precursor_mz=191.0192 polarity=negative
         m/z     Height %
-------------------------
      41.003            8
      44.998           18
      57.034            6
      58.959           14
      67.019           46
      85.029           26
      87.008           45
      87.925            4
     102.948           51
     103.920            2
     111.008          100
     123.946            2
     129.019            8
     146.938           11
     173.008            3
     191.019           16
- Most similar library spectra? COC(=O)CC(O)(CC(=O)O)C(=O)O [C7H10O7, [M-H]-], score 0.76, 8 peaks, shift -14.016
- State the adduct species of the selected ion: [M-H]-
- Possible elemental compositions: C7H7ClF2N2 (-0.6 ppm), C6H8O7 (-2.7 ppm), C5H3F3N4O (+3.0 ppm), C7H9FO3S (+4.3 ppm)
- Write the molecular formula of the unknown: C6H8O7
- Anyone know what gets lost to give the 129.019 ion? CH2O3
- What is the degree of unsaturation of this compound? 3
- What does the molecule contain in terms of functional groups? carboxylic acid, alcohol
- Structure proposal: O=C(O)CC(O)(CC(=O)O)C(=O)O
- Compound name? citric acid
- Which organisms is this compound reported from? Caenorhabditis elegans, Aronia melanocarpa, Vaccinium macrocarpon, Punica granatum and others
- Instrument: Orbitrap ID-X, MSn scans merged into one pseudo-MS2
- Which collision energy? stepped or merged NCE 20/30/40/60
